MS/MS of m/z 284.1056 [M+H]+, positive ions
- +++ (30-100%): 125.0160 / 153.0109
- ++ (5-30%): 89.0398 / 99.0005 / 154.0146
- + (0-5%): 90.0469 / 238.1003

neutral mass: 283.0975
candidate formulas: C14H18ClNO3 (+2.8 ppm), C8H13N9OS (+6.9 ppm), C7H12F3N7O2 (-7.5 ppm), C9H15F6NO2 (-8.4 ppm); 31 CHNOPSFCl formulas within 10 ppm
formula: C14H18ClNO3
smiles: Cc1cccc(C(=O)NC(CC(C)C)C(=O)O)c1Cl
instrument: Bruker timsTOF Pro 2
collision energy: stepped 20/40/60 eV
ccs: 162.9
